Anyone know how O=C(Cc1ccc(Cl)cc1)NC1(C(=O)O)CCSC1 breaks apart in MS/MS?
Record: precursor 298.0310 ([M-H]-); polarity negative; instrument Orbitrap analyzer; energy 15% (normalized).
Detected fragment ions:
peak_mz: 102.0378 125.0160 146.0275 150.9950 208.0528 254.0407 298.0305
Rel. Int.: 4 5 100 5 80 18 39
annotation: [C4H8NS-] [C7H6Cl-] [C5H8NO2S-] [C8H4ClO-] [C11H11ClNO-] [C12H13ClNOS-] [C13H13ClNO3S-]
